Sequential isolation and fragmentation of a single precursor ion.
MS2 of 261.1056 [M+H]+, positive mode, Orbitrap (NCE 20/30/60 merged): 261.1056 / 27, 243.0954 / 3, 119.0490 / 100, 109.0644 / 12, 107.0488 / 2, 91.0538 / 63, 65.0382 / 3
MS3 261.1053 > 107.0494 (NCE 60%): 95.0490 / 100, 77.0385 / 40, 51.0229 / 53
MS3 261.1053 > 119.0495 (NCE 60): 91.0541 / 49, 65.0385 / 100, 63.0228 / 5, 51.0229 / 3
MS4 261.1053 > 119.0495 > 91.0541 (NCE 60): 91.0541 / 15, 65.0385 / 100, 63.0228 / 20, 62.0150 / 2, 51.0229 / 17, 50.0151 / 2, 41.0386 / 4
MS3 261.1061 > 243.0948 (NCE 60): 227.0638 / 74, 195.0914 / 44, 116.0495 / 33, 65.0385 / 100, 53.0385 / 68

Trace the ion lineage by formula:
C14H17N2OS+ -(C7H10N2S)-> C7H7O+
C14H17N2OS+ -(C6H10N2S)-> C8H7O+ -(CO)-> C7H7+
C14H17N2OS+ -(H2O)-> C14H15N2S+
1. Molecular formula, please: C14H16N2OS
2. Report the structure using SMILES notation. c1(C(C)C)cnc(NC(=O)c2ccccc2C)s1
